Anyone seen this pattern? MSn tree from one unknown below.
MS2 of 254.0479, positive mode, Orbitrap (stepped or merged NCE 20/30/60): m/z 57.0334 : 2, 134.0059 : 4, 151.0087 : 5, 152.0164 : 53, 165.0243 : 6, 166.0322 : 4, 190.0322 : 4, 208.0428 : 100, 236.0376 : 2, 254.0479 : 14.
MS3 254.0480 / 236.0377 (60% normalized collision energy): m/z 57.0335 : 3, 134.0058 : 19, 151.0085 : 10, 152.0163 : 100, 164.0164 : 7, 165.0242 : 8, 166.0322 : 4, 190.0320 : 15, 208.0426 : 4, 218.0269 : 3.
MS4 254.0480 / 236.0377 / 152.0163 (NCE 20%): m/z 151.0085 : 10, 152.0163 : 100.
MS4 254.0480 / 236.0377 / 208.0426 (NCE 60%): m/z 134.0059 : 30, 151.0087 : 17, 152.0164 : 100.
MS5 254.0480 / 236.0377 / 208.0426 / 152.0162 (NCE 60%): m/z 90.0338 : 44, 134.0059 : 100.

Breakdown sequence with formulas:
C11H12NO4S+, minus H2O gives C11H10NO3S+, minus C4H4O2 gives C7H6NOS+
C11H12NO4S+, minus H2O gives C11H10NO3S+, minus CO gives C10H10NO2S+, minus C3H4O gives C7H6NOS+
1. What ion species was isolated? [M+H]+
2. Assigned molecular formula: C11H11NO4S
3. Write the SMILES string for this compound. CC(O)(Cn1ccc2sccc2c1=O)C(=O)O
